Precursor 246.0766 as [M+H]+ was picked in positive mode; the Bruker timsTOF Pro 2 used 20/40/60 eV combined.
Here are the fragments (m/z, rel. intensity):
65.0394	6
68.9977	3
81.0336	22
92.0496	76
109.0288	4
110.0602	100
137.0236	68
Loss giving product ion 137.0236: C6H7NO
Candidate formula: C13H11NO4
Degrees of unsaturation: 9
Annotated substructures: ester, phenol, benzene ring, pyridine
In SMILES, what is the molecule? O=C(OCc1ccccn1)c1ccc(O)cc1O
